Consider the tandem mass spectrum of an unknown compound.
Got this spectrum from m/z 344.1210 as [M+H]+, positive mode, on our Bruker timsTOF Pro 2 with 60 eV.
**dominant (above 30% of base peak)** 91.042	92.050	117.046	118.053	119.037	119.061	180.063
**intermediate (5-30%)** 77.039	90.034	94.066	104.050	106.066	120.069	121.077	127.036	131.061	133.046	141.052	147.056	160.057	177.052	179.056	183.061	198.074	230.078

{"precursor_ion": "C18H16F2N3O2+", "fragments": "180.063 C10H8F2N+; 179.056 C10H7F2N+; 127.036 C7H5F2+", "diagnostic_ions": "77.039 = phenyl", "formula": "C18H15F2N3O2", "rdbe": "12", "name": "5-(2,5-difluorophenyl)-1-{imidazo[1,5-a]pyridine-6-carbonyl}pyrrolidin-3-ol", "smiles": "c1(F)ccc(F)cc1C1CC(O)CN1C(=O)c1ccc2cncn2c1"}
